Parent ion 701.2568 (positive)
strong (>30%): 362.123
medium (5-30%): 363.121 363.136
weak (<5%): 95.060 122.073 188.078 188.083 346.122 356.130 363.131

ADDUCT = [2M+Na]+
FORMULA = C17H17N5O3
PRECURSOR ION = C34H34N10NaO6+
FRAGMENTS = 362.123 C17H17N5NaO3+
SMILES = N1(C(=O)c2cccc(OCc3noc(C)n3)c2)CCc2[nH]ncc2C1
INSTRUMENT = Bruker timsTOF Pro 2
COLLISION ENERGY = 40 eV
CCS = 251.6
